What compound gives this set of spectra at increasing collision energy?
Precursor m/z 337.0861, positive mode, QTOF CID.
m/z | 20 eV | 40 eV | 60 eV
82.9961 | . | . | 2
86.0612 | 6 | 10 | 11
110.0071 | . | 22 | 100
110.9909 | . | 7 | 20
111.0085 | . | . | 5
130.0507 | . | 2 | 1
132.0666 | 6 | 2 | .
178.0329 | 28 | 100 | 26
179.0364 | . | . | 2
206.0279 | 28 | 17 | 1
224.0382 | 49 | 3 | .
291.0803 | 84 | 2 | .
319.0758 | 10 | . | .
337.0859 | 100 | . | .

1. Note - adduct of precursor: [M+H]+
2. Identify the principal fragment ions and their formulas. 291.0803 C14H15N2O3S+, 206.0279 C10H8NO2S+, 178.0329 C9H8NOS+, 86.0612 C4H8NO+
3. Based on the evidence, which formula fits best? C15H16N2O5S
4. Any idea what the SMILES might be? Cc1oc(-c2cccs2)nc1CC(=O)N1CCOCC1C(=O)O
